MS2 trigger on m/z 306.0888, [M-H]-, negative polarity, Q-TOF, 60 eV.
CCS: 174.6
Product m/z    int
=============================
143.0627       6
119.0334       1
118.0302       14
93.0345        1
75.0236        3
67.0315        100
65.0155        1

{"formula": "C17H13N3O3", "smiles": "O=C(O)c1ccc(NC(=O)c2cccc(-n3cccn3)c2)cc1"}
